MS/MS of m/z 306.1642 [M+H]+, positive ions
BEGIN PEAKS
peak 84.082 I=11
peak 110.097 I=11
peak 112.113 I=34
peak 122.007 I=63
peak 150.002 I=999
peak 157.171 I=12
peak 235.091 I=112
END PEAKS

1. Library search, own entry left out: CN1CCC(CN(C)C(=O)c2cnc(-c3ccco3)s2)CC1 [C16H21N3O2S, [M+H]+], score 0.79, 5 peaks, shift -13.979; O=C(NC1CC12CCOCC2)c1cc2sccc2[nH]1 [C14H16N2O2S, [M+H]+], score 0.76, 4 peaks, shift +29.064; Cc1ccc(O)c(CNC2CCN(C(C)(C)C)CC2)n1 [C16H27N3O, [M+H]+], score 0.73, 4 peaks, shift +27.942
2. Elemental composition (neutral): C16H23N3OS
3. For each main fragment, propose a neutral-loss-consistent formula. 235.091 C12H15N2OS+; 150.002 C7H4NOS+; 122.007 C6H4NS+; 112.113 C7H14N+
4. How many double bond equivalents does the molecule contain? 7
5. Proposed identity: N-ethyl-N-[3-(pyrrolidin-1-yl)propyl]-4H-thieno[3,2-b]pyrrole-2-carboxamide
6. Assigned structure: CCN(CCCN1CCCC1)C(=O)c1cc2[nH]ccc2s1
7. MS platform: Bruker timsTOF Pro 2
8. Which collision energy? 40 eV
9. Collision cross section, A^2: 173.8
